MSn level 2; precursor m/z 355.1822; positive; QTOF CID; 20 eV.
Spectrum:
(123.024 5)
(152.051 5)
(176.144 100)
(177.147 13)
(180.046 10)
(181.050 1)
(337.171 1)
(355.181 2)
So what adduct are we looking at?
[M+H]+
What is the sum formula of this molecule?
C21H23FN2O2
Main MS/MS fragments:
180.046 C9H7FNO2+; 152.051 C8H7FNO+; 123.024 C7H4FO+
Structure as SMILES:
O=C(NCC(=O)N1CCC(Cc2ccccc2)CC1)c1ccc(F)cc1
Give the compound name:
N-[2-(4-benzylpiperidin-1-yl)-2-oxoethyl]-4-fluorobenzamide
